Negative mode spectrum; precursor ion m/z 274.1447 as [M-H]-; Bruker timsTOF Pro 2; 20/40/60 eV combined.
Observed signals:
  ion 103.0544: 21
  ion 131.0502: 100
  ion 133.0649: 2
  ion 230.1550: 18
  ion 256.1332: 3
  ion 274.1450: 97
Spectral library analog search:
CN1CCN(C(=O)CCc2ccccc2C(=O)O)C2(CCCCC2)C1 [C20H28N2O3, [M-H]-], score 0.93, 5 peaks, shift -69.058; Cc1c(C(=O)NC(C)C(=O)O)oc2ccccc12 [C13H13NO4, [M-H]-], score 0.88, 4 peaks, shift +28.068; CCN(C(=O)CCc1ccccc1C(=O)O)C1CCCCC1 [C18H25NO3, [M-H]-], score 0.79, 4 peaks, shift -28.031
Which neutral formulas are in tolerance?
C14H23F2NS (+0.2 ppm), C16H21NO3 (-0.6 ppm), C9H21N7OS (-3.1 ppm), C12H17N7O (+9.2 ppm); 11 CHNOPSFCl formulas within 10 ppm
Elemental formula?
C16H21NO3
Ion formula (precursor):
C16H20NO3-
What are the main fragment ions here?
256.1332 C16H18NO2-, 230.1550 C15H20NO-, 131.0502 C9H7O-, 103.0544 C8H7-
Neutral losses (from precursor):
H2O (water) to 256.1332; CO2 (carbon dioxide) to 230.1550
Groups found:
carboxylic acid, amide, benzene ring, pyrrolidine
Structure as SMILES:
C1CN(C(=O)CCc2ccccc2C(=O)O)CC1CC
